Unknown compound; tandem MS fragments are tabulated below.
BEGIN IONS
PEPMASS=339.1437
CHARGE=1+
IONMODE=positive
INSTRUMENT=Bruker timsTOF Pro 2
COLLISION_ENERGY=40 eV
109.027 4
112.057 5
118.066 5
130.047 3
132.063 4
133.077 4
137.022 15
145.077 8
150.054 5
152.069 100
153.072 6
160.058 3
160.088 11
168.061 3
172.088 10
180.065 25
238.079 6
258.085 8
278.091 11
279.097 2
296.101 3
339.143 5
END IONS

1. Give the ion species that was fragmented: [M+H]+
2. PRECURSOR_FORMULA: C16H18F3N4O+
3. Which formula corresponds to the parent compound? C16H17F3N4O
4. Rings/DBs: 9
5. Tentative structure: CN1CC(C(=O)Nc2c[nH]nc2-c2ccccc2)C(C(F)(F)F)C1
6. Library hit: (3S,4S)-1-methyl-N-(3-phenyl-1H-pyrazol-4-yl)-4-(trifluoromethyl)pyrrolidine-3-carboxamide
